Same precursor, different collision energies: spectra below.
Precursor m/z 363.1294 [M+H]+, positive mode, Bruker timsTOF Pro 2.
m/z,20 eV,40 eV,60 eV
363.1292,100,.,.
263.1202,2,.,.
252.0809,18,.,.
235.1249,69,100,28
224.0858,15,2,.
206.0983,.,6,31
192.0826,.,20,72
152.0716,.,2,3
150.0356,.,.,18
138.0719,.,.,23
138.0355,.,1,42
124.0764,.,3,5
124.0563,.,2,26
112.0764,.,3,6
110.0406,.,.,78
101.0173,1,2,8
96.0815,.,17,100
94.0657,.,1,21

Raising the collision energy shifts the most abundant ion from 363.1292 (C17H20FN4O2S+) to 96.0815 (C6H10N+).
Q: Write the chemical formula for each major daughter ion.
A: 252.0809 C11H14N3O2S+, 235.1249 C13H16FN2O+, 206.0983 C12H13FNO+, 192.0826 C11H11FNO+, 150.0356 C8H5FNO+, 138.0719 C8H9FN+, 138.0355 C7H5FNO+, 124.0563 C7H7FN+
Q: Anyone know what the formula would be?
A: C17H19FN4O2S
Q: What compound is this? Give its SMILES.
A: O=C(CN1CCC(C(=O)Nc2ccc(F)cc2)CC1)Nc1nccs1
